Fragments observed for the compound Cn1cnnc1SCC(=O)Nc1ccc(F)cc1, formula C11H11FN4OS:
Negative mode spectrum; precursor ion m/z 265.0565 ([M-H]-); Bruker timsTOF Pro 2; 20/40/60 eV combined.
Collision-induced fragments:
82.041 308 C3H4N3-
114.014 999 C3H4N3S-
135.036 37
182.008 25 C8H5FNOS-
191.074 151
265.057 77 C11H10FN4OS-
Collision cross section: 156.5
